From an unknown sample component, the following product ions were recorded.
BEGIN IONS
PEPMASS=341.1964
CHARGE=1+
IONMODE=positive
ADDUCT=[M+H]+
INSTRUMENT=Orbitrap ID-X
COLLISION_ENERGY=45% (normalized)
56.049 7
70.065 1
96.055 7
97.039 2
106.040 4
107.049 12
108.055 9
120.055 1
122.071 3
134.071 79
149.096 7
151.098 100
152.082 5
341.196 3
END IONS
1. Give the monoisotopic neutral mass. 340.1899
2. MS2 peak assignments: 151.098 C7H11N4+, 134.071 C7H8N3+, 107.049 C7H7O+
3. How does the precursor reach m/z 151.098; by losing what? C12H14O2
4. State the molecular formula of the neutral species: C19H24N4O2
5. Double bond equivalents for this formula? 10
6. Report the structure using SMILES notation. CCCOc1ccc(CCC(=O)N2CC(Nc3ncccn3)C2)cc1
